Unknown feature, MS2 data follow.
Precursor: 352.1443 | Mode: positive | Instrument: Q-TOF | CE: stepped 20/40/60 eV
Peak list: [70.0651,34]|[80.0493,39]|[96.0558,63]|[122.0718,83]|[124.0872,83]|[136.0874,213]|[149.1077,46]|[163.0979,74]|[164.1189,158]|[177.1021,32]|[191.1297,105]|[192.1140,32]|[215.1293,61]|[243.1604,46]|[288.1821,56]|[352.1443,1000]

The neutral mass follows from [M+H]+ as 352.1443 - 1.0073 = 351.1370 Da.
Taking C15H21N5O3S from the 66 candidates at 10 ppm (+1.5 ppm error, RDBE 8).
Subformula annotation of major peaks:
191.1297 C10H15N4+, loss of C5H7NO3S
164.1189 C9H14N3+, loss of C6H8N2O3S
136.0874 C7H10N3+, loss of C8H12N2O3S
124.0872 C6H10N3+, loss of C9H12N2O3S
122.0718 C6H8N3+, loss of C9H14N2O3S
Annotation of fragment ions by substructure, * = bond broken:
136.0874 *CCN(*)c1ccnn1CC
124.0872 *CN(*)c1ccnn1CC
122.0718 *CN(*)c1ccnn1CC
Taken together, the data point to CCn1nccc1N1CCCC(NS(=O)(=O)CC2(C#N)CC2)C1=O (C15H21N5O3S).
